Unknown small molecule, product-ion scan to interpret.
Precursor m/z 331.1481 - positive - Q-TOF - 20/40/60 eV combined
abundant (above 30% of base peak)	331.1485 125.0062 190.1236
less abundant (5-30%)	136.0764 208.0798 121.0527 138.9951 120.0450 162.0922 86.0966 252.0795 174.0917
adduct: [M+H]+
formula: C18H22N2O2S
smiles: COc1ccccc1N1CCC(NC(=O)c2ccc(C)s2)CC1
